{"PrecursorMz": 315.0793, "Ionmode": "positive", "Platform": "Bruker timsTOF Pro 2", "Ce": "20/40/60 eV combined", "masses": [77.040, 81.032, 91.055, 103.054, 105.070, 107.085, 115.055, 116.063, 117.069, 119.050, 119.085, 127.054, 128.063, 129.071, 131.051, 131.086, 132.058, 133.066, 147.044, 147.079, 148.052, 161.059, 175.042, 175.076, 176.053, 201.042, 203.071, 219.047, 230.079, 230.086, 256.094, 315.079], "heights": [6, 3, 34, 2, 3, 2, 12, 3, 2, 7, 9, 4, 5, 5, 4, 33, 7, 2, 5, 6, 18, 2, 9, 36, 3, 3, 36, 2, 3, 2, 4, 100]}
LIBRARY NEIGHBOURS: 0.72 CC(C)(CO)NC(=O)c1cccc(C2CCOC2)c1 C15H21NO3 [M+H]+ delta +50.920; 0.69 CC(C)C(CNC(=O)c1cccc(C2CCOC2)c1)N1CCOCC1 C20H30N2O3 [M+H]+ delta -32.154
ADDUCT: [M+H-CH3OH]+
CANDIDATE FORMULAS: C17H18N2O4S (-1.4 ppm), C16H23ClO4S (-6.7 ppm), C13H19F4O4P (+7.3 ppm), C10H18ClF3N6S (+8.1 ppm); 95 CHNOPSFCl formulas within 10 ppm
FORMULA: C17H18N2O4S
FRAGMENTS: 203.071 C12H11O3+, 175.076 C11H11O2+, 148.052 C9H8O2+, 131.086 C10H11+, 115.055 C9H7+
GROUPS: methoxy, benzene ring
SMILES: CCCc1cc(=O)oc2cc(Oc3nc(C(C)OC)ns3)ccc12
